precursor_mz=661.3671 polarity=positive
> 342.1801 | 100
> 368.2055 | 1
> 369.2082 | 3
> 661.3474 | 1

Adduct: [2M+Na]+
Formula: C17H25N3O3
Rdbe: 7
Instrument: Bruker timsTOF Pro 2
Collision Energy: 20 eV
Ccs: 251.8
